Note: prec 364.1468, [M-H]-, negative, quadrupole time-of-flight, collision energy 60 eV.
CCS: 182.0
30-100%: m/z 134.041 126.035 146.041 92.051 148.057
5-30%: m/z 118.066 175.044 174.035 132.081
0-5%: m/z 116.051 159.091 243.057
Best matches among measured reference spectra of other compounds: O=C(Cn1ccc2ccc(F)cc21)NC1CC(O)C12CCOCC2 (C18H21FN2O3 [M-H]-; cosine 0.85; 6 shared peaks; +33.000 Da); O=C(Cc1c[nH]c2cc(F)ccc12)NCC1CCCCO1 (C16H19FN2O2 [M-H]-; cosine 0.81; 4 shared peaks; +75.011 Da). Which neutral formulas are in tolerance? C21H20FN3O2 (+0.3 ppm), C9H17F6N9 (+8.1 ppm), C12H23F4N3O5 (-9.1 ppm); 70 CHNOPSFCl formulas within 10 ppm. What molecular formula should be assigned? C21H20FN3O2. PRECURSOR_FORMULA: C21H19FN3O2-. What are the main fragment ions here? 175.044 C10H6FNO-; 148.057 C9H7FN-; 146.041 C9H5FN-; 134.041 C8H5FN-; 132.081 C9H10N-; 126.035 C9H4N-; 118.066 C8H8N-; 92.051 C6H6N-. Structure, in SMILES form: O=C(Cc1c[nH]c2ccc(F)cc12)NC1CCCN(c2ccccc2)C1=O. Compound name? 2-(5-fluoro-1H-indol-3-yl)-N-(2-oxo-1-phenylpiperidin-3-yl)acetamide.
